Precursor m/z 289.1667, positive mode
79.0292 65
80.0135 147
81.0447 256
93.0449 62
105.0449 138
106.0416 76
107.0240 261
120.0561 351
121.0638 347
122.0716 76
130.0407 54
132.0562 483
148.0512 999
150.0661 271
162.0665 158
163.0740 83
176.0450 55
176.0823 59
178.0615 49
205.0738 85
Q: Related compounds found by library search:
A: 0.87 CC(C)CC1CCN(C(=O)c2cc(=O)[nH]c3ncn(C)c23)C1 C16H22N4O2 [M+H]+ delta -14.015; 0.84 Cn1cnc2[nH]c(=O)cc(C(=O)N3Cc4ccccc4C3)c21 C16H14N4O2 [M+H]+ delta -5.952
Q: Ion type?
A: [M+H]+
Q: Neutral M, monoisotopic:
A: 288.1586
Q: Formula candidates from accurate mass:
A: C15H20N4O2 (+2.8 ppm), C12H24ClF3N2 (+4.9 ppm), C10H18F2N8 (-9.8 ppm); 16 CHNOPSFCl formulas within 10 ppm
Q: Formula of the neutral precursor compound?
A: C15H20N4O2
Q: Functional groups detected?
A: amide, pyridine, imidazole, long alkyl chain
Q: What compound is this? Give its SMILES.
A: c12c(C(=O)N3CCCCCCC3)cc(=O)[nH]c1ncn2C
Q: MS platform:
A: Bruker timsTOF Pro 2
Q: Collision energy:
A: 60 eV
Q: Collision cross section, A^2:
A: 168.5
